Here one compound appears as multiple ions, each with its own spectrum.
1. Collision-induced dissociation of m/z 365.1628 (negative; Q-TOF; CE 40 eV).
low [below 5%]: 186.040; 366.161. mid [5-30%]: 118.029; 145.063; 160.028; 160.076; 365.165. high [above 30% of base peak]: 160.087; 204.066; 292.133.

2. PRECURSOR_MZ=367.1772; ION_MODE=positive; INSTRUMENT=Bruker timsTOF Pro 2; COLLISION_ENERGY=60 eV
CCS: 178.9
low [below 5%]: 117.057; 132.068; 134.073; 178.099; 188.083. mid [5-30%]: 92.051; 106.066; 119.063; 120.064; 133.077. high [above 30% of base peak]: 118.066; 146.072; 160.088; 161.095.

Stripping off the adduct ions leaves 366.1701 from 365.1628 as [M-H]-; 366.1699 from 367.1772 as [M+H]+.
Identify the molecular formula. C20H22N4O3. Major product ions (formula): from the [M+H]+ precursor, 160.088 C9H10N3+, 146.072 C8H8N3+, 118.066 C8H8N+, 106.066 C7H8N+, 92.051 C6H6N+. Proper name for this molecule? 2-methyl-3-(4-{1,3,6-trimethyl-1H-pyrazolo[3,4-b]pyridine-4-amido}phenyl)propanoic acid. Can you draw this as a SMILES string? Cc1cc(C(=O)Nc2ccc(CC(C)C(=O)O)cc2)c2c(C)nn(C)c2n1.
